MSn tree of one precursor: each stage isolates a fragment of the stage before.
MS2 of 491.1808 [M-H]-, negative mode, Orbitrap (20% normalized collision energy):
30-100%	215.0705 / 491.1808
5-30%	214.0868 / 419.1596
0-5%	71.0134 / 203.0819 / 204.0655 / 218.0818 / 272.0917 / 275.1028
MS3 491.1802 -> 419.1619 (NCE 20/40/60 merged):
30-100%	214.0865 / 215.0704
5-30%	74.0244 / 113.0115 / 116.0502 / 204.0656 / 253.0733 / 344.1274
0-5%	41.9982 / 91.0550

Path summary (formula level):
C27H27N2O7- -(C3H4O2)-> C24H23N2O5-
{"formula": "C27H28N2O7", "smiles": "Cc1c(OCC(=O)NC(Cc2ccccc2)C(=O)NCCC(=O)O)ccc2c3c(c(=O)oc12)CCC3", "name": "EiM07-17364"}
